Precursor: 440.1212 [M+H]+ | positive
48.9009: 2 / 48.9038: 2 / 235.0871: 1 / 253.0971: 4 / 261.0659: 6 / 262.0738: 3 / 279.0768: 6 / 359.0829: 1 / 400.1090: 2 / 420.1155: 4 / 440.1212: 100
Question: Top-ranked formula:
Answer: C23H16F3N3O3
Question: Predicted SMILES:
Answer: c1(CO)cc(Oc2ccc3c(C(=O)Nc4cccc(C(F)(F)F)c4)cccc3c2)ncn1
Question: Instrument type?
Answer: Orbitrap ID-X
Question: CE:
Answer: NCE 20%
